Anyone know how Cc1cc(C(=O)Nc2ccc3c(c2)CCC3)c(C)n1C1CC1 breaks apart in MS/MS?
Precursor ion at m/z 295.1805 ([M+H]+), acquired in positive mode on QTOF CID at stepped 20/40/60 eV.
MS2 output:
mzs = [77.0396, 91.0546, 93.0577, 94.0659, 95.0733, 115.0547, 119.0752, 120.0448, 121.0528, 121.0888, 122.0602, 132.0813, 134.0971, 136.1129, 162.0919, 295.1811]
intensities = [4, 6, 3, 8, 6, 3, 3, 7, 9, 3, 4, 6, 4, 89, 100, 58]
CCS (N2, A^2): 176.6
